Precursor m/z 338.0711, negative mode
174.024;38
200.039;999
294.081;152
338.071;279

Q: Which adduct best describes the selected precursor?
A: [M-H]-
Q: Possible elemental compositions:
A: C14H15FN3O4P (-0.1 ppm), C12H18FNO7S (-1.3 ppm), C15H17NO6S (+2.1 ppm), C13H11F6N3O (-6.6 ppm), C13H12ClF2N7 (-8.0 ppm); 91 CHNOPSFCl formulas within 10 ppm
Q: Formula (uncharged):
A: C15H17NO6S
Q: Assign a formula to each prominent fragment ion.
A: 294.081 C14H16NO4S-, 200.039 C8H10NO3S-, 174.024 C6H8NO3S-
Q: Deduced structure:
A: COCc1cc(C(=O)O)cc(S(=O)(=O)NCc2ccoc2C)c1
Q: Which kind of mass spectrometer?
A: Bruker timsTOF Pro 2
Q: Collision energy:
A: 20 eV
Q: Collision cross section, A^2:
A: 180.8
